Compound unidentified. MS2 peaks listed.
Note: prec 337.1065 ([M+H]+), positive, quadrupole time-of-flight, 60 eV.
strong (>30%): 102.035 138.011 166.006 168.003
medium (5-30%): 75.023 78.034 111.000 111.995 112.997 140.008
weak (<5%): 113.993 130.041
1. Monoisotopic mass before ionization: 336.0989
2. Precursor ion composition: C15H18ClN4O3+
3. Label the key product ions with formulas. 166.006 C8H5ClNO+, 138.011 C7H5ClN+, 111.000 C6H4Cl+, 102.035 C7H4N+, 75.023 C6H3+
4. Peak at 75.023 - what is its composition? C6H3+
5. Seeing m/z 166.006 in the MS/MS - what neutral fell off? C7H13N3O2
6. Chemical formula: C15H17ClN4O3
7. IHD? 9
8. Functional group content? amide, alcohol, aniline nitrogen, benzene ring, aryl chloride
9. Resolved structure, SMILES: O=C(NCCO)c1ccc(NCc2noc(C3CC3)n2)cc1Cl
